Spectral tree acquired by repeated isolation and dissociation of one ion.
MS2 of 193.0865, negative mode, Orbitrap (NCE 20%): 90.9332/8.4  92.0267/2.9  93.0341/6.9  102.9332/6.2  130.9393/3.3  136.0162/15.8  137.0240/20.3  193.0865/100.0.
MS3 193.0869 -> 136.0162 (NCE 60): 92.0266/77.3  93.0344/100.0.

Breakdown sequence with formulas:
C11H13O3- -(C4H9)-> C7H4O3-
ADDUCT: [M-H]-
FORMULA: C11H14O3
SMILES: c1cc(C(=O)OCCCC)ccc1O
NAME: Butyl 4-hydroxybenzoate
REPORTED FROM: Strychnos cathayensis, Carica papaya
